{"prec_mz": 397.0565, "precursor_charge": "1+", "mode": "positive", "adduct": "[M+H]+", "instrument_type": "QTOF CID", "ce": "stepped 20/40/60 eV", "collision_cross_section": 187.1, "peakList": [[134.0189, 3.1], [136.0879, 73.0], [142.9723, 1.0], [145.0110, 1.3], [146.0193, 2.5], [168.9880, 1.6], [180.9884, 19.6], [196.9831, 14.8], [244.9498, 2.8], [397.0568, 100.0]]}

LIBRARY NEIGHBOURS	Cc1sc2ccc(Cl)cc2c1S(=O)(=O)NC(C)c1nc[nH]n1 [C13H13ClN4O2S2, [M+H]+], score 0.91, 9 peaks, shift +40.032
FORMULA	C16H17ClN4O2S2
NAME	5-chloro-2-methyl-N-{2-methyl-5H,6H,7H,8H-[1,2,4]triazolo[1,5-a]pyridin-8-yl}-1-benzothiophene-3-sulfonamide
SMILES	Cc1nc2n(n1)CCCC2NS(=O)(=O)c1c(C)sc2ccc(Cl)cc12
